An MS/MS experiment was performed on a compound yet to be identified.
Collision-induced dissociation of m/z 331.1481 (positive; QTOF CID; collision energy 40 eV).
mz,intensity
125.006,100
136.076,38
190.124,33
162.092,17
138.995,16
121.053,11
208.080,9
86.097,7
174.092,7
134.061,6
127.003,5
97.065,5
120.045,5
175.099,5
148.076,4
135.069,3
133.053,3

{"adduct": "[M+H]+", "neutral_mass": "330.1402", "precursor_ion": "C18H23N2O2S+", "fragments": "190.124 C12H16NO+; 162.092 C10H12NO+; 136.076 C8H10NO+; 125.006 C6H5OS+; 121.053 C7H7NO+", "formula": "C18H22N2O2S", "rdbe": "9", "groups": "amide, methoxy, aniline nitrogen, benzene ring, piperidine, thiophene", "smiles": "COc1ccccc1N1CCC(NC(=O)c2ccc(C)s2)CC1"}
